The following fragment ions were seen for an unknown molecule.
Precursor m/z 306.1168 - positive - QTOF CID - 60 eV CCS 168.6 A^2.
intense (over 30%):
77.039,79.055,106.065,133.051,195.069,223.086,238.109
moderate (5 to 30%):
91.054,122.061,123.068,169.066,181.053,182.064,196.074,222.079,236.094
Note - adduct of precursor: [M+H]+
Elemental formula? C14H13F2N5O
Which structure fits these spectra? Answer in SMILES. Cc1ccc(Nc2ncnc3c2cnn3C)cc1OC(F)F
Exam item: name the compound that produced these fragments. N-[3-(difluoromethoxy)-4-methylphenyl]-1-methyl-1H-pyrazolo[3,4-d]pyrimidin-4-amine
